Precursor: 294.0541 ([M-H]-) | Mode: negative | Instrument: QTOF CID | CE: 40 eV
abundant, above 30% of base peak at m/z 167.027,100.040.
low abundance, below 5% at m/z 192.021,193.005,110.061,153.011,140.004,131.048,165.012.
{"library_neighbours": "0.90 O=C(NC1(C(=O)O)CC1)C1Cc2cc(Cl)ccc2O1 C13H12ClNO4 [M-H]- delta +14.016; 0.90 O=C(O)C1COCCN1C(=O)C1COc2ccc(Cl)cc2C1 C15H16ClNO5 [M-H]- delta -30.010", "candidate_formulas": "C14H14ClNO4 (+0.8 ppm), C16H5N7 (+2.5 ppm), C8H16ClF2NO6 (-6.9 ppm), C9H11F6NO3 (-10.0 ppm); 51 CHNOPSFCl formulas within 10 ppm", "formula": "C14H14ClNO4", "precursor_ion": "C14H13ClNO4-", "fragments": "193.005 C10H6ClO2-; 192.021 C10H7ClNO-; 167.027 C9H8ClO-; 110.061 C6H8NO-; 100.040 C4H6NO2-", "rdbe": "8", "smiles": "C(=O)(NC1(C(=O)O)CC1)C1COc2ccc(Cl)cc2C1"}
